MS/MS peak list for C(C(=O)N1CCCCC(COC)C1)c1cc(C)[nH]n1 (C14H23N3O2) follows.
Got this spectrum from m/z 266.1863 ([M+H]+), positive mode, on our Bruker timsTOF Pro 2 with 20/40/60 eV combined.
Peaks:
- BIG PEAKS (> 30 %): 95.0611, 112.1128, 144.1392, 266.1868
- MID-SIZE PEAKS (5–30 %): 123.0562, 234.1606
CCS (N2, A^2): 161.5
